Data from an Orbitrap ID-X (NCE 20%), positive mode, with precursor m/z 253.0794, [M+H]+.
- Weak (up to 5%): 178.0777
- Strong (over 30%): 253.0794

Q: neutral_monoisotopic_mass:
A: 252.0721
Q: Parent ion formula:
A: C15H13N2S+
Q: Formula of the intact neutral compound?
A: C15H12N2S
Q: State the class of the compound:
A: Azoles
Q: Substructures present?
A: benzene ring, thiazole
Q: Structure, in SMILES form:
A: Nc1nc(-c2ccc(-c3ccccc3)cc2)cs1
